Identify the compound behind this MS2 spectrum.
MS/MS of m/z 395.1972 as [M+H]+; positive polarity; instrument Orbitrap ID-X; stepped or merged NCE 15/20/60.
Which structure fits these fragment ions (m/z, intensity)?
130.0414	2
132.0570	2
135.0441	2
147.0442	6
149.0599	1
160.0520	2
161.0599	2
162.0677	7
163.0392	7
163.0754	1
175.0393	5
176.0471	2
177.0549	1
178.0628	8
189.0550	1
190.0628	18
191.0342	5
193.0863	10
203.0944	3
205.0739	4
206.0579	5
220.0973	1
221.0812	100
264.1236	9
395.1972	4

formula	C23H26N2O4
name	TG4-155
smiles	C(CNC(=O)C=Cc1cc(OC)c(OC)c(OC)c1)n1c(C)cc2ccccc21
